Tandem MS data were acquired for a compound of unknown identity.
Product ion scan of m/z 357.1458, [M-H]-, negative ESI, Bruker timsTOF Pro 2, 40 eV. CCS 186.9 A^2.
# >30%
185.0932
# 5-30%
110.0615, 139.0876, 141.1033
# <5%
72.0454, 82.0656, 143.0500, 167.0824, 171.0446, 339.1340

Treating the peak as [M-H]- leaves a neutral of 357.1458 + 1.0073 = 358.1531 Da.
Mass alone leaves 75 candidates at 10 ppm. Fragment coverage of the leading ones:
C19H22N2O5 +0.6 ppm, 100%
C12H22N8O3S -1.3 ppm, 100%
C13H23N6O4P +3.5 ppm, 100%
Candidate C19H22N2O5 preferred (+0.6 ppm, RDBE 10); candidates such as C12H22N8O3S achieve the same coverage only with more heteroatom kinds.
Formulas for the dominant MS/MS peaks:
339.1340 C19H19N2O4-, loss of water (H2O)
185.0932 C8H13N2O3-, loss of C11H8O2
141.1033 C7H13N2O-, loss of C12H8O4
139.0876 C7H11N2O-, loss of C12H10O4
110.0615 C6H8NO-, loss of C13H13NO4
82.0656 C5H8N-, loss of C14H13NO5
72.0454 C3H6NO-, loss of C16H15NO4
Bond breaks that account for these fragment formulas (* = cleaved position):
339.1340 *C(=O)C1CCC(C(=O)NC)CN1C(=O)Cc1coc2ccc(C)cc12
185.0932 *N1CC(C(=O)NC)CCC1C(=O)O
141.1033 *C1CCC(C(=O)NC)CN1*
139.0876 *C1CCC(C(=O)NC)CN1*
Annotation: CNC(=O)C1CCC(C(=O)O)N(C(=O)Cc2coc3ccc(C)cc23)C1, C19H22N2O5
